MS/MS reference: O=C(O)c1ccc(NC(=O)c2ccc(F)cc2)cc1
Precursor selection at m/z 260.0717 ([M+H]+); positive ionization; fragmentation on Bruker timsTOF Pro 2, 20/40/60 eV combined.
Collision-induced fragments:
# mass|intensity|assignment
74.015|6|C6H2+
75.023|14|C6H3+
95.030|71|C6H4F+
120.045|3|C7H6NO+
123.025|100|C7H4FO+
164.035|3|C8H6NO3+
216.082|6|C13H11FNO+
242.061|2|C14H9FNO2+
260.072|37|C14H11FNO3+
Ion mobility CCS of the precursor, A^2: 158.8
